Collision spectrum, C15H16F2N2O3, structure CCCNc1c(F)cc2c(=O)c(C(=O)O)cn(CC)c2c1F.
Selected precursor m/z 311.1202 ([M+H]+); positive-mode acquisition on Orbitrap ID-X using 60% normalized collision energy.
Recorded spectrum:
167.042/14% | 180.049/100% | 209.089/25% (C11H11F2N2+) | 221.089/19% (C12H11F2N2+) | 235.031/34% (C11H5F2N2O2+) | 241.042/11% (C10H7F2N2O3+) | 265.078/31% (C13H11F2N2O2+) | 283.089/81% (C13H13F2N2O3+)
